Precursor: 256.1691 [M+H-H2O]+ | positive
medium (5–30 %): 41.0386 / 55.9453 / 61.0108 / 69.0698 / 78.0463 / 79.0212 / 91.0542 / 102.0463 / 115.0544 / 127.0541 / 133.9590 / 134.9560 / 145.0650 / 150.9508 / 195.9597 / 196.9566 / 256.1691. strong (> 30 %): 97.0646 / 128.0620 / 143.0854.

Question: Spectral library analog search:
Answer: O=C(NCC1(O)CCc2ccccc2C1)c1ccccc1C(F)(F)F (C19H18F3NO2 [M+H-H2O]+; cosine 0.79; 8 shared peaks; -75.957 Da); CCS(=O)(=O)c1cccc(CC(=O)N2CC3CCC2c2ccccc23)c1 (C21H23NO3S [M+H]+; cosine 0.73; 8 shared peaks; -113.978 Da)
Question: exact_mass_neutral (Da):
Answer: 273.1729
Question: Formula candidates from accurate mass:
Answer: C7H21F2N7O2 (-0.3 ppm), C12H24ClN5 (+1.3 ppm), C17H23NO2 (-1.8 ppm); 6 CHNOPSFCl formulas within 5 ppm
Question: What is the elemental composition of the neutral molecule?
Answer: C17H23NO2
Question: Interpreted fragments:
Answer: 145.0650 C10H9O+; 143.0854 C11H11+; 128.0620 C10H8+; 102.0463 C8H6+; 97.0646 C6H9O+; 91.0542 C7H7+; 78.0463 C6H6+; 41.0386 C3H5+
Question: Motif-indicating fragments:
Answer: 91.0542 = benzyl/tropylium
Question: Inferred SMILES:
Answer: CC1(C)CC1C(=O)NCC1CCC(c2ccccc2)O1
Question: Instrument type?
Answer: Orbitrap ID-X, MSn scans merged into one pseudo-MS2
Question: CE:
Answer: NCE 20/30/40/60 merged
